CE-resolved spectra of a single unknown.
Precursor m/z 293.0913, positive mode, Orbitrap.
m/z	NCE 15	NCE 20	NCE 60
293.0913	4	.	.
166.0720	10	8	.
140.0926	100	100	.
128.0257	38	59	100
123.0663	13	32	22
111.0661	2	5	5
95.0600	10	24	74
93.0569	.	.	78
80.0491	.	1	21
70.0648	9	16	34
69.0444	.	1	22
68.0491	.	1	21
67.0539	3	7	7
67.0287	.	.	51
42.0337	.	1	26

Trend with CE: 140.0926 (C5H10N5+) dominant early, 128.0257 (C6H7ClN+) dominant late.
Adduct	[M+H]+
Formula	C12H13ClN6O
Smiles	O=C(Nc1cccc(Cl)c1)NC1(c2nn[nH]n2)CCC1
